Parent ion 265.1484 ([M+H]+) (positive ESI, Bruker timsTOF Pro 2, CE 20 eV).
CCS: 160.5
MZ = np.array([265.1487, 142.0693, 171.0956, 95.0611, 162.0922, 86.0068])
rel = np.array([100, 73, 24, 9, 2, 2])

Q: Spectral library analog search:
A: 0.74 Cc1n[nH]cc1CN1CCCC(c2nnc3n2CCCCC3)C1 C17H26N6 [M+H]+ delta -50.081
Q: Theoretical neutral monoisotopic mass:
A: 264.1409
Q: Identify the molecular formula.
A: C13H20N4S
Q: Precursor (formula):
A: C13H21N4S+
Q: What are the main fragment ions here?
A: 171.0956 C8H15N2S+; 142.0693 C7H12NS+; 95.0611 C5H7N2+
Q: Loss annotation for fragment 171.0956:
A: C5H6N2
Q: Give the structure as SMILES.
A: CC(NCc1cnc(C(C)(C)C)s1)c1cn[nH]c1
